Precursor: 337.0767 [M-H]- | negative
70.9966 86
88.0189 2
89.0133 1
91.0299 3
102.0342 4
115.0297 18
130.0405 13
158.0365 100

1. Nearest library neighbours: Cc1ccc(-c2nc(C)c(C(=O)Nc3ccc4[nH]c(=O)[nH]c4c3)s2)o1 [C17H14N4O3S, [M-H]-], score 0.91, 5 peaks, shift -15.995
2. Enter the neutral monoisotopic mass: 338.0837
3. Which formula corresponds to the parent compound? C17H14N4O2S
4. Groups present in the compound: amide, benzene ring, furan, pyrazole, thiazole
5. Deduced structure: Cc1ccc(-c2nc(C)c(C(=O)Nc3ccc4c[nH]nc4c3)s2)o1
6. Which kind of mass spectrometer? Bruker timsTOF Pro 2
7. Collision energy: 60 eV
8. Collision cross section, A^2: 187.1
